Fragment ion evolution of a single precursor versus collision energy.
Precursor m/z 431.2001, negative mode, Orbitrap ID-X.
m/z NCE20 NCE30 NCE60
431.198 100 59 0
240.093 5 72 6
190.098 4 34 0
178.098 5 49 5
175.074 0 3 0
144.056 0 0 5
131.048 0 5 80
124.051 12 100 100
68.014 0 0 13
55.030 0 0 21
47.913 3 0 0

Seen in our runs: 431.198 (C24H24FN6O-) tops the low-energy scan, 124.051 (C5H6N3O-) tops the high-energy scan.
Determine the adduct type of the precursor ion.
[M-H]-
Dominant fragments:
240.093 C14H11FN3-; 190.098 C10H12N3O-; 178.098 C9H12N3O-; 124.051 C5H6N3O-
Molecular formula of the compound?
C24H25FN6O
Structure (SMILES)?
CN(c1nccc(=O)[nH]1)C1CCN(c2nc3ccccc3n2Cc2ccc(F)cc2)CC1
Compound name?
Mizolastine
